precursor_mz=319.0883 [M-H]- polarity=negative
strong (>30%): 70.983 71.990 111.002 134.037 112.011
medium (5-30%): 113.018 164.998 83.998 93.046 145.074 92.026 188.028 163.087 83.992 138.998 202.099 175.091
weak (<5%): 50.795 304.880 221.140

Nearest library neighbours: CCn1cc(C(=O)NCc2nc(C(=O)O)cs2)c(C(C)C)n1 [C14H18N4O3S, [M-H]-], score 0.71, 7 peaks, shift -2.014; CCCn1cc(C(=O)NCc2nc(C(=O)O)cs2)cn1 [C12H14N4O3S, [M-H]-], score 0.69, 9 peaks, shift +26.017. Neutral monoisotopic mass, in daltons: 320.0943. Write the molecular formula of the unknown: C14H16N4O3S. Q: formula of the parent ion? C14H15N4O3S-. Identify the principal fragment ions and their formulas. 134.037 C6H4N3O-; 113.018 C4H5N2S-; 112.011 C4H4N2S-; 111.002 C4H3N2S-; 93.046 C5H5N2-. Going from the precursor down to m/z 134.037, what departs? C8H11NO2S. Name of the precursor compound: 2-{[(1-cyclopentyl-1H-pyrazol-5-yl)formamido]methyl}-1,3-thiazole-4-carboxylic acid. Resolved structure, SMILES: O=C(O)c1csc(CNC(=O)c2ccnn2C2CCCC2)n1. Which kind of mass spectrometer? Bruker timsTOF Pro 2. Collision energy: 60 eV. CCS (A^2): 186.8.
